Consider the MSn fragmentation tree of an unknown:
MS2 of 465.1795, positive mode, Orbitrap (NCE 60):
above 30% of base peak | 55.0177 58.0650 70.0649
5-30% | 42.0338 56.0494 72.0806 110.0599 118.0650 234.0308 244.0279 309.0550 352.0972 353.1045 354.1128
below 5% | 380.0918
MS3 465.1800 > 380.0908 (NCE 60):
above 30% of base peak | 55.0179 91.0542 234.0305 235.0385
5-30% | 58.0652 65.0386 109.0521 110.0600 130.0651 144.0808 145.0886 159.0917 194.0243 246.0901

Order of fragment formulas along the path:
C24H26ClN6O2+ -(C5H11N)-> C19H15ClN5O2+
1. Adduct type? [M+H]+
2. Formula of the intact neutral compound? C24H25ClN6O2
3. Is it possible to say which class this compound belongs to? Diazinanes / Piperazines
4. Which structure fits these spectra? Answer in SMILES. C=CC(=O)Nc1cccc(Oc2nc(Nc3ccc(N4CCN(C)CC4)cc3)ncc2Cl)c1
